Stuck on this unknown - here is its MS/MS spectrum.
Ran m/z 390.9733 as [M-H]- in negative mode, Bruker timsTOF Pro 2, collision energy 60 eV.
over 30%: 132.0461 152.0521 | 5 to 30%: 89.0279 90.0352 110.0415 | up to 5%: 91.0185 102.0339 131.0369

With [M-H]- as the ion type, we get M = 390.9733 + 1.0073 = 391.9806.
There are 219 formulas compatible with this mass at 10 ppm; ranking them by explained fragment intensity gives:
C9H8ClF3N4O6S +0.2 ppm, 100%
C11H6ClFN4O9 -0.4 ppm, 100%
C10H6F2N6O5S2 -0.9 ppm, 100%
C14H11Cl2FN2O4S +1.3 ppm, 100%
Explained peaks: C14H11Cl2FN2O4S ties C11H6ClFN4O9. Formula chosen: C14H11Cl2FN2O4S (+1.3 ppm, RDBE 9).
MS2 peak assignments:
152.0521 C8H7FNO-, loss of C6H3Cl2NO3S
110.0415 C6H5FN-, loss of C8H5Cl2NO4S
90.0352 C6H4N-, loss of C8H6Cl2FNO4S
Which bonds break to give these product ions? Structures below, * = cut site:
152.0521 *c1ccc(F)c(NC(C)=O)c1
110.0415 *Nc1cc(*)ccc1F
It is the C14H11Cl2FN2O4S compound drawn as CC(=O)Nc1cc(S(=O)(=O)Nc2cc(Cl)c(Cl)cc2O)ccc1F.
